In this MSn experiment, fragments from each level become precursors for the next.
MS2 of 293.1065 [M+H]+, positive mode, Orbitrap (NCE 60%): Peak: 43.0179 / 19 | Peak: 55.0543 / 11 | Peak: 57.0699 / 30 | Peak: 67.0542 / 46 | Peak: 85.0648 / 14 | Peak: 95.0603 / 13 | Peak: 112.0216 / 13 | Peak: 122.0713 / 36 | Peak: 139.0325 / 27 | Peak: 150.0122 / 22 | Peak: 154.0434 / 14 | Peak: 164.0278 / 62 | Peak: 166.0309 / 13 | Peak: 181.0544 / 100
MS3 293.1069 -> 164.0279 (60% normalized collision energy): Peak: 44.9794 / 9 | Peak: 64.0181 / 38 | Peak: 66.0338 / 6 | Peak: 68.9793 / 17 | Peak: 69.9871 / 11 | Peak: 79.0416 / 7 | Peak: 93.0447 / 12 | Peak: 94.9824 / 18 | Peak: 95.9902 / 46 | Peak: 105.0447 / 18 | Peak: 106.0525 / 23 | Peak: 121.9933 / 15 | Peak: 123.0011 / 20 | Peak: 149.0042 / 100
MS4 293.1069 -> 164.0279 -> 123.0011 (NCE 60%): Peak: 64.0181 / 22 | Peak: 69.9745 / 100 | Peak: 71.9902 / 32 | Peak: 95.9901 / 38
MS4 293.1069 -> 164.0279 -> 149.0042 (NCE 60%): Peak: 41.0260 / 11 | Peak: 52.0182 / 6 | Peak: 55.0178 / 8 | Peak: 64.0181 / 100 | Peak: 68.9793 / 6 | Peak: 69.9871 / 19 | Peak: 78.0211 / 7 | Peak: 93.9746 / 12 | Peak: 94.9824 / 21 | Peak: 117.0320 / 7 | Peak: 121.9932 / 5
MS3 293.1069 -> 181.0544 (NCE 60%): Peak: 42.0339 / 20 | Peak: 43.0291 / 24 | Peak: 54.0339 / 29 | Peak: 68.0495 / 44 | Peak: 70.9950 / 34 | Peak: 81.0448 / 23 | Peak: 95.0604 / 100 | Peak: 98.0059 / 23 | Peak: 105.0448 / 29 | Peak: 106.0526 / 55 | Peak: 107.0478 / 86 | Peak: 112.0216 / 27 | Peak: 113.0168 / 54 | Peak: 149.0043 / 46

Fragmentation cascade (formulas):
C13H17N4O2S+ -(C6H11NO2)-> C7H6N3S+ -(C2H3N)-> C5H3N2S+
C13H17N4O2S+ -(C6H11NO2)-> C7H6N3S+ -(CH3)-> C6H3N3S+
C13H17N4O2S+ -(C6H8O2)-> C7H9N4S+
Which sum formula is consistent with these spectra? C13H16N4O2S. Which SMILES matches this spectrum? N(C(=O)C1CCOCC1)c1nc(-c2cnn(C)c2)cs1.
